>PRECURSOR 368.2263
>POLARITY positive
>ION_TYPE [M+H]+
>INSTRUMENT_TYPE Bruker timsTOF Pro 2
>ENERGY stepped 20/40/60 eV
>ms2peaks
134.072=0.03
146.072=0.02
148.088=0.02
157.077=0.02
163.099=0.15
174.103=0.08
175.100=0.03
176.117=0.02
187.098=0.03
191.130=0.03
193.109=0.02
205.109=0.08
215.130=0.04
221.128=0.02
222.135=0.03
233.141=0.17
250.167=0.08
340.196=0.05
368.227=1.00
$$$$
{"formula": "C18H27F2N5O", "smiles": "CNC(=O)c1nc(C)c(C)c(N2CCC(NC(C)C3CC(F)(F)C3)C2)n1"}
